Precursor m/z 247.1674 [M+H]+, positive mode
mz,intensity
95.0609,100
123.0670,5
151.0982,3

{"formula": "C12H18N6", "smiles": "Cn1nccc1CN1CCCCC1c1nc[nH]n1", "instrument": "Bruker timsTOF Pro 2", "collision_energy": "40 eV"}
